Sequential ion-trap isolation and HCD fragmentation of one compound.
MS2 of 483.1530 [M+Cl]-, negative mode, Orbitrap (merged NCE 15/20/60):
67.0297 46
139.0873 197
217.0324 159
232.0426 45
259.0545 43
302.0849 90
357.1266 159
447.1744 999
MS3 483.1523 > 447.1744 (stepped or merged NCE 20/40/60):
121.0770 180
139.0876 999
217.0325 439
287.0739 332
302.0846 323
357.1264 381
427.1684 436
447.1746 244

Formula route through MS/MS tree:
C21H23ClF3N6O2- -(ClH)-> C21H22F3N6O2-
formula	C21H23F3N6O2
class	Purines and purine derivatives
name	Tanzisertib
smiles	OC1CCC(Nc2ncc3nc(Nc4c(F)cc(F)cc4F)n(C4CCOC4)c3n2)CC1
